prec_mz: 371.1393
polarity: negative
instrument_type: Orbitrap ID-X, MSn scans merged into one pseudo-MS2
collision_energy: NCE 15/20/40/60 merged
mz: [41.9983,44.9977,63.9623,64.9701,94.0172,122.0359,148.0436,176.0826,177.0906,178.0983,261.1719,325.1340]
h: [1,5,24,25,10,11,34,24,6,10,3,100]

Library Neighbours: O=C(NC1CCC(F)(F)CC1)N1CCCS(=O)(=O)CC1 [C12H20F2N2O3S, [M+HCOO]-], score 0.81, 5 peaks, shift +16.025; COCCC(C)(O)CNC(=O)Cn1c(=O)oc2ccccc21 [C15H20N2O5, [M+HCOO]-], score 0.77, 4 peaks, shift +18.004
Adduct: [M+HCOO]-
Candidate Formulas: C14H22N4O3S (-0.5 ppm), C12H16F2N8O (-1.3 ppm), C14H20ClFN6 (-3.4 ppm); 21 CHNOPSFCl formulas within 5 ppm
Formula: C14H22N4O3S
Fragments: 325.1340 C14H21N4O3S-; 176.0826 C9H10N3O-; 148.0436 C5H10NO2S-; 64.9701 HO2S-; 63.9623 O2S-
Rdbe: 6
Smiles: O=C(c1cn[nH]c1)N1CCC(S(=O)(=O)N2CCCCC2)CC1
